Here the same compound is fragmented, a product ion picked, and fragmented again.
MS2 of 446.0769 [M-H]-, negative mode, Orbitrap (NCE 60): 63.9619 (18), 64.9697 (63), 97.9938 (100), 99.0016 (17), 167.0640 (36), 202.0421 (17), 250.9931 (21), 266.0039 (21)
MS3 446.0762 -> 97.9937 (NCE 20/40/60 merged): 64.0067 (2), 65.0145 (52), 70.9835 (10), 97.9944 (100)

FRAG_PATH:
C21H21ClN3O2S2- -(C18H19ClNO2S)-> C3H2N2S-
Q: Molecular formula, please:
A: C21H22ClN3O2S2
Q: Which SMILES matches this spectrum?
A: c1(S(=O)(=O)NCC2CCCN(c3nccs3)C2)cccc(-c2ccc(Cl)cc2)c1
